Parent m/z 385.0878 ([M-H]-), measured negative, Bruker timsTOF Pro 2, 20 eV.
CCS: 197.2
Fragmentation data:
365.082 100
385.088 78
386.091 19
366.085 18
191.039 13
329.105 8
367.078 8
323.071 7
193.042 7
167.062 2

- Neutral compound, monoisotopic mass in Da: 386.0946
- formula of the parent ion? C19H15ClFN4O2-
- Can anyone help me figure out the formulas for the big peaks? 365.082 C19H14ClN4O2-, 329.105 C19H13N4O2-, 193.042 C9H6FN2O2-
- Peak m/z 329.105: C19H13N4O2-
- Which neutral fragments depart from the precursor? FH (hydrogen fluoride) to 365.082
- From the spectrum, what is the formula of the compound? C19H16ClFN4O2
- Note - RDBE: 13
- Anyone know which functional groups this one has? amide, benzene ring, pyrazole, aryl fluoride, aryl chloride
- SMILES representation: Clc1ccccc1-n1ncc(C(=O)Nc2cc(NC(C)=O)ccc2F)c1C
